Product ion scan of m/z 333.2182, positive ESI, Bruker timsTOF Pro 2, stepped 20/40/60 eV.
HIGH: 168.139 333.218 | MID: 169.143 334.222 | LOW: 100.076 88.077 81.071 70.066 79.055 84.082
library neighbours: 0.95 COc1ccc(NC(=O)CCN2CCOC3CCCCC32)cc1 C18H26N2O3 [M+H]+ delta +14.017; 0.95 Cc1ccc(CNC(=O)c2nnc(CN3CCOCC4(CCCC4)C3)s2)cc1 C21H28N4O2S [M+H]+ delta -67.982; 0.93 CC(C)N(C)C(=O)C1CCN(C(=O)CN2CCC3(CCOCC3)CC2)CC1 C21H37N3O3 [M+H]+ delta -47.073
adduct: [M+H]+
formula: C19H28N2O3
fragments: 168.139 C10H18NO+; 100.076 C5H10NO+; 88.077 C4H10NO+
name: N-(2-ethoxyphenyl)-2-{6-oxa-9-azaspiro[3.6]decan-9-yl}propanamide
smiles: C1CCC12COCCN(C(C)C(=O)Nc1ccccc1OCC)C2
